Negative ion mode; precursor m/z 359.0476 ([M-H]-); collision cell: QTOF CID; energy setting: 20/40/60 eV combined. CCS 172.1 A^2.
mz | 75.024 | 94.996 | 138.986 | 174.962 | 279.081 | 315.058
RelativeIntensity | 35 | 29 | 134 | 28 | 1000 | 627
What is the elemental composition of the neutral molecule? C14H17ClN2O5S. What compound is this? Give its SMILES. O=C(O)c1ccc(S(=O)(=O)NCC(=O)N2CCCCC2)cc1Cl. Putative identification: 2-chloro-4-{[2-oxo-2-(piperidin-1-yl)ethyl]sulfamoyl}benzoic acid.
